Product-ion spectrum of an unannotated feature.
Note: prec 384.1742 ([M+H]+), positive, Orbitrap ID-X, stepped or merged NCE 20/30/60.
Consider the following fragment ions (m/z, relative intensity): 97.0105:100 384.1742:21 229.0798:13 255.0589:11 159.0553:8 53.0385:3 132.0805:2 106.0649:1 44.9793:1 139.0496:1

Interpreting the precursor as [M+H]+ gives M = 384.1742 - 1.0073, i.e. 383.1669 Da.
5 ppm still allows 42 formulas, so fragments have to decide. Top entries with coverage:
C12H27FN7O2PS +0.2 ppm, 94%
C21H25N3O2S +0.5 ppm, 99%
C11H23F2N9O2S +1.5 ppm, 94%
C18H26FN3O3S -2.5 ppm, 91%
C16H26ClN7S +2.7 ppm, 94%
The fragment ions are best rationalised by C21H25N3O2S (delta +0.5 ppm, RDBE 11).
Annotated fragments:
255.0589 C14H11N2OS+, loss of C7H15NO
229.0798 C13H13N2S+, loss of C8H13NO2
159.0553 C9H7N2O+, loss of C12H19NOS
97.0105 C5H5S+, loss of C16H21N3O2
Possible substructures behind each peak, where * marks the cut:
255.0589 *C(=O)c1ccc2c(c1)nc(C)n2Cc1ccsc1
229.0798 *c1ccc2c(c1)nc(C)n2Cc1ccsc1
159.0553 *C(=O)c1ccc2c(c1)nc(C)n2*
97.0105 *Cc1ccsc1
Confirmed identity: 2-methyl-N-[1-(oxan-2-yl)ethyl]-1-[(thiophen-3-yl)methyl]-1H-1,3-benzodiazole-5-carboxamide, C21H25N3O2S, Cc1nc2cc(C(=O)NC(C)C3CCCCO3)ccc2n1Cc1ccsc1
